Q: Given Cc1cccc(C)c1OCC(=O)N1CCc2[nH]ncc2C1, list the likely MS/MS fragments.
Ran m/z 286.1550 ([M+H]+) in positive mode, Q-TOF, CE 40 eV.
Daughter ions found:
strong (>30%): 95.061 96.068 122.072 138.079
medium (5-30%): 80.050 94.053 105.045 105.070 106.053 107.061 135.081 164.083
Collision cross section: 174.7
